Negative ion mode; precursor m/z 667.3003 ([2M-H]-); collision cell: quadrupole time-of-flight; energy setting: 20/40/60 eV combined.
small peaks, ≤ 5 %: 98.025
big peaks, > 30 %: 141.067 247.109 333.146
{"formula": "C17H22N2O5", "smiles": "CN1CC(C(=O)NCc2ccc(OCCCC(=O)O)cc2)CC1=O"}
